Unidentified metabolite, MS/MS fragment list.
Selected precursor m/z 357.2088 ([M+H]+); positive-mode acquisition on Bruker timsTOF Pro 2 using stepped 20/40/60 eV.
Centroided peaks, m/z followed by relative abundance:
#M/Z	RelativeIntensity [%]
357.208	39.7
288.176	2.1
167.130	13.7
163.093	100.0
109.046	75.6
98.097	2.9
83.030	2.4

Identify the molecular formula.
C20H25FN4O
Give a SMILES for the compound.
O=C(N1CCCC(Cn2cncn2)C1)C1(c2ccc(F)cc2)CCCC1
